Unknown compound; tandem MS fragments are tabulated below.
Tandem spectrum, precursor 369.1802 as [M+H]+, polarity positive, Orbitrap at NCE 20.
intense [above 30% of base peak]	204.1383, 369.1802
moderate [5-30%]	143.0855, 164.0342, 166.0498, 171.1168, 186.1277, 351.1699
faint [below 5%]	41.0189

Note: [M+H]+ assumed; M = 369.1802 - 1.0073 = 368.1729 Da.
Entry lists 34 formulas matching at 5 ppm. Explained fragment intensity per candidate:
C9H24F4N8OS -0.2 ppm, 89%
C15H25N6O3P +0.9 ppm, 98%
C19H26F2N2OS -1.3 ppm, 98%
C21H24N2O4 -1.9 ppm, 98%
Candidate C21H24N2O4 preferred (-1.9 ppm, RDBE 11); candidates such as C15H25N6O3P achieve the same coverage only with more heteroatom kinds.
Given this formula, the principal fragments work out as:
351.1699 C21H23N2O3+, loss of water (H2O)
204.1383 C13H18NO+, loss of C8H7NO3
186.1277 C13H16N+, loss of C8H9NO4
171.1168 C13H15+, loss of C8H10N2O4
166.0498 C8H8NO3+, loss of C13H17NO
164.0342 C8H6NO3+, loss of C13H19NO
143.0855 C11H11+, loss of C10H14N2O4
Parts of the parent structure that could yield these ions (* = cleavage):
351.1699 *C(c1ccccc1C)C1CCN(C(=O)c2cncc(C(=O)OC)c2)CC1
204.1383 *N1CCC(C(O)c2ccccc2C)CC1
186.1277 *C(c1ccccc1C)C1CCN(*)CC1
166.0498 *C(=O)c1cncc(C(=O)OC)c1
The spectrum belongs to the C21H24N2O4 compound COC(=O)c1cncc(C(=O)N2CCC(C(O)c3ccccc3C)CC2)c1.
